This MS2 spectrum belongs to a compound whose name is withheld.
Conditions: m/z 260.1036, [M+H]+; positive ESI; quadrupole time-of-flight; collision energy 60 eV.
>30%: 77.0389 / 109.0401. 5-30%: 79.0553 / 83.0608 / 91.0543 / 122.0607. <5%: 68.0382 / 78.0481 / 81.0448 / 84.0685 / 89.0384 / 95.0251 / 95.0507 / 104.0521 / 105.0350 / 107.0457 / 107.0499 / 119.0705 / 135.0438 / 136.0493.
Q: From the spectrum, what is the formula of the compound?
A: C13H13N3O3
Q: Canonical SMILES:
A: Cc1cc(NC(=O)c2ccnn2C)ccc1C(=O)O
